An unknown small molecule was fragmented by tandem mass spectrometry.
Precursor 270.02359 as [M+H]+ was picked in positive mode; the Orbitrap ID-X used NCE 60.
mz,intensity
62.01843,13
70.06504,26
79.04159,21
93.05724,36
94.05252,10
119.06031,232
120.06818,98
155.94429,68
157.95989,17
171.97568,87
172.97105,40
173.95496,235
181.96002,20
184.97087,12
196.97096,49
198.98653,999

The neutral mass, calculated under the [M+H]+ assumption, is 270.02359 - 1.0073 = 269.0163 Da.
Elemental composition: C10H12BrN3O, -0.2 ppm, RDBE 6.
Sub-formulas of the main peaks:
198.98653 C7H8BrN2+, loss of C3H5NO
196.97096 C7H6BrN2+, loss of C3H7NO
155.94429 C5H3BrN+, loss of C5H10N2O
120.06818 C7H8N2+, loss of C3H5BrNO
119.06031 C7H7N2+, loss of C3H6BrNO
Record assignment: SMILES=CC1C(=O)NCCN1c1ccc(Br)cn1; formula=C10H12BrN3O
